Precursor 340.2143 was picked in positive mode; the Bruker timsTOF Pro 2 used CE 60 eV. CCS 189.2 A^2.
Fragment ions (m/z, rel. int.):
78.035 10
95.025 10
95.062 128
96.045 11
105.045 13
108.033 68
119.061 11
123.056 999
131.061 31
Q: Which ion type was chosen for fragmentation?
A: [M+H]+
Q: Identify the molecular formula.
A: C19H25N5O
Q: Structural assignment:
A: CCc1c(C(=O)N(C)Cc2nc3ccccc3[nH]2)cnn1C(C)(C)C
